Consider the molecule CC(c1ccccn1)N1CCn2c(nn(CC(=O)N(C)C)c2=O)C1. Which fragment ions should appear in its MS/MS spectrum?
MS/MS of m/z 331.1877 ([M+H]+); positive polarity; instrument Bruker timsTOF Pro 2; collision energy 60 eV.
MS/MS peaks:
Tall, > 30 %: [78.035 / 99.056 / 106.066 / 139.062]
Medium, 5–30 %: [70.030 / 81.045 / 82.054 / 83.061 / 97.041 / 120.082 / 151.062 / 152.069 / 153.078]
Short, ≤ 5 %: [77.039 / 80.051 / 93.059 / 110.072 / 124.051 / 125.058 / 125.072]
CCS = 172.4
